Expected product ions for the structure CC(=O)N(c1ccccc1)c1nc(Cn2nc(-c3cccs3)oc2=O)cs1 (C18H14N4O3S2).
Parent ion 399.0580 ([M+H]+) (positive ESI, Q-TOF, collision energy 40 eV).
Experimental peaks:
313.0583 39 C15H13N4S2+
296.0316 8
280.0782 12
215.0516 42
214.0441 23
210.0162 41
204.0596 64
195.0049 9
192.9894 16
189.0489 100 C10H9N2S+
178.0439 8
119.0611 15
CCS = 190.0
